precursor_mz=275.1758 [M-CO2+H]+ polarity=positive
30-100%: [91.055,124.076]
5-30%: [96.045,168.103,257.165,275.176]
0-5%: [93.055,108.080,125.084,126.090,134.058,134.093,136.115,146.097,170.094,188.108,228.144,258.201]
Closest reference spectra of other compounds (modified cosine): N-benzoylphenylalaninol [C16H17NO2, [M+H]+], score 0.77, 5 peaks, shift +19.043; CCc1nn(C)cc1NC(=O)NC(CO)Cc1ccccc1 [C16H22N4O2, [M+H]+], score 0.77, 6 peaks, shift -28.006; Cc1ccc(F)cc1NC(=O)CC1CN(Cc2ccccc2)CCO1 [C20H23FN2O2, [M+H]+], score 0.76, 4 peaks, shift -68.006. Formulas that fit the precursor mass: C17H22N2O4 (+1.2 ppm), C7H24Cl2N10 (+6.6 ppm), C16H25F2O2P (+7.3 ppm); 33 CHNOPSFCl formulas within 10 ppm. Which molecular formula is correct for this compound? C17H22N2O4. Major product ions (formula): 257.165 C16H21N2O+; 188.108 C12H14NO+; 168.103 C9H14NO2+; 124.076 C7H10NO+; 96.045 C5H6NO+; 91.055 C7H7+. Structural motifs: amide; lactam; alcohol; piperidine; furan. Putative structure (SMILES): O=C(c1occ2c1CCC2)N1CCC2(CC1)CC(O)CNC2=O. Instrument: Bruker timsTOF Pro 2. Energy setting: stepped 20/40/60 eV. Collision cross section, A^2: 163.3.
